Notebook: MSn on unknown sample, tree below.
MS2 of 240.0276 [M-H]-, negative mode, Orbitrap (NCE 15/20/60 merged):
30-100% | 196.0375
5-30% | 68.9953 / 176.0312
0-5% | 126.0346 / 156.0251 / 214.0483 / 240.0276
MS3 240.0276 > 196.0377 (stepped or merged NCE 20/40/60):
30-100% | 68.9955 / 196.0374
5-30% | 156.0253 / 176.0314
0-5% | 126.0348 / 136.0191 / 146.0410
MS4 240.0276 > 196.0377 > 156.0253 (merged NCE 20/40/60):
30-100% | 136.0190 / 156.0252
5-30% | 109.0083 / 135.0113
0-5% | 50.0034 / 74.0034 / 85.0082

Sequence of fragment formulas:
C11H5F3NO2- -(CO2)-> C10H5F3N- -(F2H2)-> C10H3FN-
formula	C11H6F3NO2
smiles	O=C(O)c1cnc2ccccc2c1C(F)(F)F
name	4-(trifluoromethyl)quinoline-3-carboxylic Acid
